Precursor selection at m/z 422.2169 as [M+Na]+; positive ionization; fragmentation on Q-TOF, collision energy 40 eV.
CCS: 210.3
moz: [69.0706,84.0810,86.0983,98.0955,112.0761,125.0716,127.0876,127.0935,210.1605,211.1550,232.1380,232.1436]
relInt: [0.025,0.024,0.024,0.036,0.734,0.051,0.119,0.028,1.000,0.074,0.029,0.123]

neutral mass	399.2270
precursor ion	C21H29N5NaO3+
fragments	232.1436 C13H18N3O+; 210.1605 C11H20N3O+; 127.0876 C6H11N2O+; 125.0716 C6H9N2O+; 112.0761 C6H10NO+
diagnostic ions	84.0810 = tetrahydropyridinium (piperidine type)
formula	C21H29N5O3
rdbe	10
groups	methoxy; tertiary amine; urea; benzene ring; piperidine; piperazine
smiles	COc1cc(-c2noc(CN3CCN(C(=O)N4CCCCC4)CC3)n2)ccc1C
